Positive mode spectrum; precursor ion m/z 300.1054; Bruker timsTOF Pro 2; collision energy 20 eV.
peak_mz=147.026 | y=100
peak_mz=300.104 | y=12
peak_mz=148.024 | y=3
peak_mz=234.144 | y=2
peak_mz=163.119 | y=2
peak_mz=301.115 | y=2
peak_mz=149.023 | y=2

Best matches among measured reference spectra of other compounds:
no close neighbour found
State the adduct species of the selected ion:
[M+H-H2O]+
Formula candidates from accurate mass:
C17H19NO3S (+0.4 ppm), C8H18F2N5O4P (+7.1 ppm), C15H16FN5S (-7.4 ppm), C16H22Cl2FN (-8.3 ppm); 48 CHNOPSFCl formulas within 10 ppm
Formula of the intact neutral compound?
C17H19NO3S
Which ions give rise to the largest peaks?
147.026 C9H7S+
Identity:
rac-(1R,3S)-3-{[(1-benzothiophen-3-yl)methyl](methyl)carbamoyl}cyclopentane-1-carboxylic acid
Structure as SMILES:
CN(Cc1csc2ccccc12)C(=O)C1CCC(C(=O)O)C1
